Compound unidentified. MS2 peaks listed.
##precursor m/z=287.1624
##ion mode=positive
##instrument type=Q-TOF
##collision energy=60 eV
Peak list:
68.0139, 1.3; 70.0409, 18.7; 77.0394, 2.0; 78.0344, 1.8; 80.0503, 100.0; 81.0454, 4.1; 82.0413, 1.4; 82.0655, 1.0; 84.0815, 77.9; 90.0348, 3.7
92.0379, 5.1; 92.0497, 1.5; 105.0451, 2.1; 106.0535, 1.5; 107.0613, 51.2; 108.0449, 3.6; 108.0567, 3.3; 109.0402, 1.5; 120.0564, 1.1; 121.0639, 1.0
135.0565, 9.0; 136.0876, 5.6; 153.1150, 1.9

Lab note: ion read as [M+H]+, so M = 287.1624 - 1.0073 = 286.1551 Da.
Candidates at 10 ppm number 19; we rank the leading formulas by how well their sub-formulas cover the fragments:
C11H19FN6O2 -0.8 ppm, 100%
C12H23N4O2P -2.6 ppm, 100%
C14H18N6O +3.2 ppm, 100%
C11H22N6OS -8.6 ppm, 100%
C13H23ClN4O -3.2 ppm, 98%
Rather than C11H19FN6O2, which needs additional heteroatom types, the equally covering C14H18N6O is selected (+3.2 ppm, RDBE 9).
Proposed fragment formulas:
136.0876 C7H10N3+, loss of C7H9N3O
135.0565 C7H7N2O+, loss of C7H12N4
107.0613 C6H7N2+, loss of C8H12N4O
92.0379 C5H4N2+, loss of C9H15N4O
90.0348 C6H4N+, loss of C8H15N5O
84.0815 C5H10N+, loss of C9H9N5O; tetrahydropyridinium (piperidine type)
81.0454 C4H5N2+, loss of C10H14N4O
80.0503 C5H6N+, loss of C9H13N5O
70.0409 C2H4N3+, loss of C12H15N3O
Product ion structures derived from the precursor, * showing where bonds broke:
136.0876 *CCCCC(*)c1nnc[nH]1
135.0565 *C(=O)c1c[nH]nc1C1CC1
107.0613 *c1c[nH]nc1C1CC1
84.0815 *C1CCCCN1*
Final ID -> O=C(c1c[nH]nc1C1CC1)N1CCCCC1c1nnc[nH]1 | C14H18N6O
